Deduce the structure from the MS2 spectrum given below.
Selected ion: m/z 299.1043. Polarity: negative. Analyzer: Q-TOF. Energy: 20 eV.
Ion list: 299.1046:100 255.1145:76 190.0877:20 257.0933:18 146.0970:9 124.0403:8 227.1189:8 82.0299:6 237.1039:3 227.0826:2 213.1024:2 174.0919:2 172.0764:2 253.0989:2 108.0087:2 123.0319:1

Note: [M-H]- assumed; M = 299.1043 + 1.0073 = 300.1116 Da.
42 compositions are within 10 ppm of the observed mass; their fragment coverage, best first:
C16H16N2O4 +1.9 ppm, 99%
C8H18ClFN6O3 +0.9 ppm, 94%
C13H17FN2O5 -1.9 ppm, 91%
C11H17ClN6O2 +4.7 ppm, 91%
C9H16N8O2S -0.4 ppm, 88%
The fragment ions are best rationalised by C16H16N2O4 (delta +1.9 ppm, RDBE 10).
Peak-by-peak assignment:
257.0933 C14H13N2O3-, loss of C2H2O
255.1145 C15H15N2O2-, loss of carbon dioxide (CO2)
227.1189 C14H15N2O-, loss of C2O3
190.0877 C11H12NO2-, loss of C5H3NO2
146.0970 C10H12N-, loss of C6H3NO4
124.0403 C6H6NO2-, loss of C10H9NO2
82.0299 C4H4NO-, loss of C12H11NO3
Putative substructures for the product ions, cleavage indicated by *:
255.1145 *CC1CCN(C(=O)c2ncoc2C)c2ccccc21
190.0877 *N1CCC(CC(=O)O)c2ccccc21
146.0970 *CC1CCN(*)c2ccccc21
82.0299 *c1ncoc1C
We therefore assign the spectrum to Cc1ocnc1C(=O)N1CCC(CC(=O)O)c2ccccc21, a compound of formula C16H16N2O4.
